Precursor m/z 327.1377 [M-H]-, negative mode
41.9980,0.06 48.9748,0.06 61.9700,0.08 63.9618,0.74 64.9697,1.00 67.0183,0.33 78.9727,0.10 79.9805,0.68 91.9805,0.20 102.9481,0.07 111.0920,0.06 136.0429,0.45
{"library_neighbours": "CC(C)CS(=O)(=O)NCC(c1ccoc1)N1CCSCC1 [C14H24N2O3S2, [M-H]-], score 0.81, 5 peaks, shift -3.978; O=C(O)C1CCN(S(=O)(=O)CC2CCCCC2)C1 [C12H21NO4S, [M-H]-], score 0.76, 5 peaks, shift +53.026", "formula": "C15H24N2O4S", "fragments": "79.9805 H2NO2S-; 64.9697 HO2S-; 63.9618 O2S-", "diagnostic_ions": "41.9980 = cyanate", "smiles": "CCCCS(=O)(=O)NCC1CCN(C(=O)c2ccoc2)CC1", "instrument": "Orbitrap ID-X", "collision_energy": "60% (normalized)"}
